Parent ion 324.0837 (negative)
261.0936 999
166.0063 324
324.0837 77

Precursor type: [M-H]-
Formula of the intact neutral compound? C16H20ClNO2S
What's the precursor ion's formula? C16H19ClNO2S-
MS2 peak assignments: 261.0936 C15H17O2S-; 166.0063 C8H5ClNO-
Predicted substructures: amide; benzene ring; aryl chloride
Connectivity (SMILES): CS(=O)Cc1cc(NC(=O)CC2=CCCCC2)ccc1Cl
MS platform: Bruker timsTOF Pro 2
Energy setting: stepped 20/40/60 eV
Collision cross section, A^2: 181.9
